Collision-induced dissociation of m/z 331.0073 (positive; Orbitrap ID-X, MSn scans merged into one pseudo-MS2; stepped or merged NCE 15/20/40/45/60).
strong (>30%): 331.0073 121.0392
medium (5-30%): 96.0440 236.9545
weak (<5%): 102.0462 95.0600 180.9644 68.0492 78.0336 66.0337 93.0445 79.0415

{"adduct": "[M+H]+", "precursor_ion": "C15H12BrN2O2+", "formula": "C15H11BrN2O2", "groups": "amide; benzene ring; pyridine; furan; aryl bromide", "name": "5-bromo-3-methyl-N-(3-pyridinyl)-1-benzofuran-2-carboxamide", "smiles": "Cc1c(C(=O)Nc2cccnc2)oc2ccc(Br)cc12"}
